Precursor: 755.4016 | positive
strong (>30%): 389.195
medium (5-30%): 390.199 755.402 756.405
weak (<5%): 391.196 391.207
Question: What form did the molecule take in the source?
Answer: [2M+Na]+
Question: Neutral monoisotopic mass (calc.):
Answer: 366.2056
Question: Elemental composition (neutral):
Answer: C21H26N4O2
Question: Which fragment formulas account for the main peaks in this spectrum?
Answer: 389.195 C21H26N4NaO2+
Question: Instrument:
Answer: Bruker timsTOF Pro 2
Question: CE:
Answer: 20 eV
Question: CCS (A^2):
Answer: 255.7
